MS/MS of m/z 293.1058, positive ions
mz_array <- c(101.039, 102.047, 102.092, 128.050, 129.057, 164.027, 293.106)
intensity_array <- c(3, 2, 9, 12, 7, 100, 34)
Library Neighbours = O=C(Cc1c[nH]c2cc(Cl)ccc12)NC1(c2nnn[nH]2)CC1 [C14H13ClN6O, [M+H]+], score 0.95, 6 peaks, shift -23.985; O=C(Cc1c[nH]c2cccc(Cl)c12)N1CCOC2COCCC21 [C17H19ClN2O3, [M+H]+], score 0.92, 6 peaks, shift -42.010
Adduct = [M+H]+
Formula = C15H17ClN2O2
Precursor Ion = C15H18ClN2O2+
Groups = amide, benzene ring, indole, aryl chloride
Smiles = C1COCC1CNC(=O)Cc1c[nH]c2cc(Cl)ccc12
Instrument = Bruker timsTOF Pro 2
Collision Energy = stepped 20/40/60 eV
